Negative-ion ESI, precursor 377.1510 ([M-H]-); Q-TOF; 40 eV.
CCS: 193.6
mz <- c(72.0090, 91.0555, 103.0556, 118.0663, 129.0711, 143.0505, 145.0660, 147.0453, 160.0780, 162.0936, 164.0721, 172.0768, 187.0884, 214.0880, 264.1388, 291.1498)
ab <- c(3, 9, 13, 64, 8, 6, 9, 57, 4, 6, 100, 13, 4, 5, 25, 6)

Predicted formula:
C22H22N2O4
Notes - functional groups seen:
carboxylic acid, amide, benzene ring
Deduced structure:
CC(=O)N1C=Cc2ccccc2C1CC(=O)NC(Cc1ccccc1)C(=O)O
